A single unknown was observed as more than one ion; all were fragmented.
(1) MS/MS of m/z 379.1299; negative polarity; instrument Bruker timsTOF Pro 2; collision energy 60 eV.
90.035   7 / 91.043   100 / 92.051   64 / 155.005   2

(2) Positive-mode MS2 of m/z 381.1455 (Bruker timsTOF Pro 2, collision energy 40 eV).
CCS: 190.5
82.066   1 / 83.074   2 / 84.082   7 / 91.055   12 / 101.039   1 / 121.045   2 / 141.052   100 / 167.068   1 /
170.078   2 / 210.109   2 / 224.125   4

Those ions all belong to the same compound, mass 380.1372 from 379.1299 as [M-H]-, 380.1382 from 381.1455 as [M+H]+.
1. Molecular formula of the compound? C19H22F2N2O2S
2. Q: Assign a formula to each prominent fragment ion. from the [M+H]+ precursor, 224.125 C13H16F2N+, 141.052 C8H7F2+, 84.082 C5H10N+
3. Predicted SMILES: O=S(=O)(Nc1ccccc1)C1CCCN(Cc2ccc(C(F)F)cc2)C1
